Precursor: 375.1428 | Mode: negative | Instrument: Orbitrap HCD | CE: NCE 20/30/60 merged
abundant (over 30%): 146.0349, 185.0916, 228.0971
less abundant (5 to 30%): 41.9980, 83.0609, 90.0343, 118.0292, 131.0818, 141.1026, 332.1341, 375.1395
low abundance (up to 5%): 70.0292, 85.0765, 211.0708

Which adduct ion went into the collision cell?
[M-H]-
Best-fit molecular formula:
C16H20N6O5
Give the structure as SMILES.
C(N)(=O)NCCCC(NC(=O)CCn1nnc2ccccc2c1=O)C(=O)O
